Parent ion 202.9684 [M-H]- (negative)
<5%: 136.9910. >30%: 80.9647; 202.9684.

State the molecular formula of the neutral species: C3H8O6S2
Label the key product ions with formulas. 80.9647 HO3S-
Identify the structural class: Organic acids and derivatives > Organic sulfonic acids and derivatives > Organosulfonic acids and derivatives
Structure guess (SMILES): O=S(=O)(O)CCCS(=O)(=O)O
Best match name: Eprodisate
Instrument: Orbitrap ID-X
CE: NCE 20
